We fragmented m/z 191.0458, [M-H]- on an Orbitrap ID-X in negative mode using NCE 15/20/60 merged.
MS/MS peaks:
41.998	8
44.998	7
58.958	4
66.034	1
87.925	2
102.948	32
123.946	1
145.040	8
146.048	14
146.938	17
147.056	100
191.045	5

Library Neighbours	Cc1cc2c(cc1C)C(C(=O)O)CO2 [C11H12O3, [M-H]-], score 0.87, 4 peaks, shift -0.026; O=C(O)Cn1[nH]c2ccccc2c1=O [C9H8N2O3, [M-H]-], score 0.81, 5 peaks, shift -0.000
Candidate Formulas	C7H10F2N2S (-1.0 ppm), C9H8N2O3 (-2.2 ppm)
Formula	C9H8N2O3
Neutral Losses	CO2 (carbon dioxide) to 147.056; CH2O2 (formic acid (or H2O + CO)) to 145.040
Diagnostic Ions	41.998 = cyanate
Smiles	O=C(O)Cc1ccc2[nH]c(=O)[nH]c2c1
